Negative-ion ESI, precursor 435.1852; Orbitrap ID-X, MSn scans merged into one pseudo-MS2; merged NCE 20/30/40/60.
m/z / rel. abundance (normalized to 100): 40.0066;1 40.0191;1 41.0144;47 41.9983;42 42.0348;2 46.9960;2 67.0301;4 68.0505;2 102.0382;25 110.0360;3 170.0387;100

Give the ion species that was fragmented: [M-H]-
Candidate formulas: C24H28N4O2S (-1.9 ppm), C13H33FN6O5S2 (-3.0 ppm), C12H31F2N8O3PS (-4.8 ppm); 86 CHNOPSFCl formulas within 5 ppm
Which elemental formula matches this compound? C24H28N4O2S
Degrees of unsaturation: 13
Structural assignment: CC(C)c1ccc(C(=O)NC(Cc2ccccc2)c2nnc(N3CCSCC3)o2)cc1
